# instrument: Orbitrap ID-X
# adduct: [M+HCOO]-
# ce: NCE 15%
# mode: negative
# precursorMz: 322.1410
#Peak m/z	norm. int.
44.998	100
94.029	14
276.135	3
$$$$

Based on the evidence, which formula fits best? C14H19N3O3
Which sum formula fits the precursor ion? C15H20N3O5-
Connectivity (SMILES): CNC(=O)C1CCCCN1C(=O)COc1cccnc1
